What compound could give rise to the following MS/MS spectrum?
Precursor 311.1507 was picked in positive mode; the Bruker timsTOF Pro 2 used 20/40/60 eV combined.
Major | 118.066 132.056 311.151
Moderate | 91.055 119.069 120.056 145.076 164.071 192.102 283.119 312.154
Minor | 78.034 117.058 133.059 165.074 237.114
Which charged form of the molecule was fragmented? [M+H]+
Elemental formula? C17H18N4O2
Q: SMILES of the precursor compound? C(c1ccc(NCC(=O)OCC)cc1)c1nnc2ccccn12
